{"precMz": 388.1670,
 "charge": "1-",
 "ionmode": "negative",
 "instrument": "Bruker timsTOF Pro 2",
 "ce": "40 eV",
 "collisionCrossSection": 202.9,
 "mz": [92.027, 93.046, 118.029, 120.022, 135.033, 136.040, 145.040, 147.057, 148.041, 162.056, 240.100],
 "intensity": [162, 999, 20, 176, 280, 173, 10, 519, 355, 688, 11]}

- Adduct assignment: [M-H]-
- Monoisotopic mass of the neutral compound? 389.1739
- Which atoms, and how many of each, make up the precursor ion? C23H22N3O3-
- MS2 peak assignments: 162.056 C9H8NO2-, 147.057 C8H7N2O-, 93.046 C5H5N2-
- Peak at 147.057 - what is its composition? C8H7N2O-
- Single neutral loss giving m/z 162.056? C14H14N2O
- Which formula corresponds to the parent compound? C23H23N3O3
- Ring/double-bond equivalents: 14
- Which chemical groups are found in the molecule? amide, benzene ring, pyridine
- Suggested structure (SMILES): CC(Oc1ccc(C(=O)NCCC(=O)Nc2cccnc2)cc1)c1ccccc1
